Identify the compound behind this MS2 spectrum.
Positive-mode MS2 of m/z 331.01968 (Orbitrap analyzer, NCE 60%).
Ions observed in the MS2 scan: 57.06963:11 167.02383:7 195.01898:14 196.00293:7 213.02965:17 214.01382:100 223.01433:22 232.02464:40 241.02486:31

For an [M+H]+ ion, the uncharged species has mass 331.01968 - 1.0073 = 330.0124 Da.
At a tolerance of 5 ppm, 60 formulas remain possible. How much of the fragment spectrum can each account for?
C14H6N2O8 0.0 ppm, 96%
C8H13ClFN4O3PS +1.7 ppm, 81%
C9H7ClN6O6 +2.6 ppm, 76%
C9H9F3N2O6S -2.8 ppm, 89%
C7H9ClF2N6O3S +3.2 ppm, 84%
Fragments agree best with C14H6N2O8, which has 13 rings plus double bonds and a 0.0 ppm error.
Annotated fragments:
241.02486 C12H5N2O4+, loss of C2H2O4
223.01433 C12H3N2O3+, loss of C2H4O5
214.01382 C11H4NO4+, loss of C3H3NO4
213.02965 C11H5N2O3+, loss of C3H2O5
195.01898 C11H3N2O2+, loss of C3H4O6
Spectrum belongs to pyrroloquinoline quinone (C14H6N2O8); structure given as c1c(C(=O)O)nc2c(c1C(=O)O)-c1[nH]c(C(=O)O)cc1C(=O)C2=O.
Other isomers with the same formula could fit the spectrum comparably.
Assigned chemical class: Pyrroloquinolines
